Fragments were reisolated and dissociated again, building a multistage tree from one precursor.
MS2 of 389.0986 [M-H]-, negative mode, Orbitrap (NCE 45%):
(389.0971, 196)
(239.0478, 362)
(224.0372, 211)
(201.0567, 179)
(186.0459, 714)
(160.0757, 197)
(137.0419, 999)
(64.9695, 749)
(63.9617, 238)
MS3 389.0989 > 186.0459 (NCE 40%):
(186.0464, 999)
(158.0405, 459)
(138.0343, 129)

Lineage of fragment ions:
C19H21N2O3S2- -(C12H11OS)-> C7H10N2O2S-
- Give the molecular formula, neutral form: C19H22N2O3S2
- Canonical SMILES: C1CC(=O)N(c2ccc(S(=O)(=O)NCc3csc4c3CCCC4)cc2)C1
